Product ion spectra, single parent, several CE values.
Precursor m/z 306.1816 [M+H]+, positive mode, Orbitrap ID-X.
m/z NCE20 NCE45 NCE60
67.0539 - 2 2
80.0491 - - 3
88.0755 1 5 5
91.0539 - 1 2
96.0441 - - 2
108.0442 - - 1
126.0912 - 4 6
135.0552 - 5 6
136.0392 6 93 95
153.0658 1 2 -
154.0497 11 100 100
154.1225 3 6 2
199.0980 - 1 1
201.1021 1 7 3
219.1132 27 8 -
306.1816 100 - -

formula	C16H23N3O3
smiles	Cn1cccc(C(=O)NCC2(N3CCOCC3)CCC2)c1=O
